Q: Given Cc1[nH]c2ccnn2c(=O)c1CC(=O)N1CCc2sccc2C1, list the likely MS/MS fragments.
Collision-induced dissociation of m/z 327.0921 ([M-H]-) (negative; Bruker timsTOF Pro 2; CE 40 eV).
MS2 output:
160.051(100) "C8H6N3O-"|188.046(82) "C9H6N3O2-"|132.045(15)|132.056(5) "C7H6N3-"|161.035(2) "C8H5N2O2-"
Collision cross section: 249.0
